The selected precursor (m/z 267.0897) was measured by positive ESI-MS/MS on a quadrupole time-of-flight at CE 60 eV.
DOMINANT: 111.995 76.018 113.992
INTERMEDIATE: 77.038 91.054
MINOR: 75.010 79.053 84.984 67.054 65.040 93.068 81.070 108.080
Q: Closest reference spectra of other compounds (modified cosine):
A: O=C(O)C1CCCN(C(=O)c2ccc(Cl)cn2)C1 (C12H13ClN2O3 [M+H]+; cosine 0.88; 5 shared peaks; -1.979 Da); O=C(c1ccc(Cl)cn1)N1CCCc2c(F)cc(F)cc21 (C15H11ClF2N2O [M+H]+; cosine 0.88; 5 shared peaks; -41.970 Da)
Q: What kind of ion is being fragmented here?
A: [M+H]+
Q: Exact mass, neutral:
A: 266.0822
Q: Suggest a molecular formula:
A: C13H15ClN2O2
Q: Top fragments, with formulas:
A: 111.995 C5H3ClN+; 77.038 C6H5+; 76.018 C5H2N+
Q: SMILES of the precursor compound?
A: O=C(NC1CC2OCCCC12)c1ccc(Cl)cn1
